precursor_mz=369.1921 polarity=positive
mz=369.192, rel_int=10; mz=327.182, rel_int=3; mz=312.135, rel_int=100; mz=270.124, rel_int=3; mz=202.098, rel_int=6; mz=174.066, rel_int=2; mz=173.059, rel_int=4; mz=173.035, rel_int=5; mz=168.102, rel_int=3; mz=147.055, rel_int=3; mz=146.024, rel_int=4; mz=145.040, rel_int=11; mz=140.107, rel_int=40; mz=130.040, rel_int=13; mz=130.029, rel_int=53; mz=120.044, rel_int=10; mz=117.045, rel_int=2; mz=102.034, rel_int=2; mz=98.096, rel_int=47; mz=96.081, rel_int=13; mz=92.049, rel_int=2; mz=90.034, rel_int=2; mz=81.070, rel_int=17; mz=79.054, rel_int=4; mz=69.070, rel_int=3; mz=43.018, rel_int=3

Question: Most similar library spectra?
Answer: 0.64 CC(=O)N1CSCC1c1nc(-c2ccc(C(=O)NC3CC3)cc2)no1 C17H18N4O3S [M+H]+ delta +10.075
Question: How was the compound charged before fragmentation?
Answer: [M+H]+
Question: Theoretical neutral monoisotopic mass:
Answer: 368.1848
Question: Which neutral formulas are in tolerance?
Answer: C20H24N4O3 (0.0 ppm), C18H26F2N4S (+0.5 ppm), C10H22F2N10O3 (+1.0 ppm), C17H30F2O4S (+4.2 ppm); 29 CHNOPSFCl formulas within 5 ppm
Question: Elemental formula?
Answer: C20H24N4O3
Question: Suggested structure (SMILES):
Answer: c1(C(=O)NC2CC2)ccc(-c2noc(C(NC(C)=O)C3CCCC3)n2)cc1
Question: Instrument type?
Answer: Orbitrap ID-X
Question: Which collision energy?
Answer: NCE 15/20/60 merged
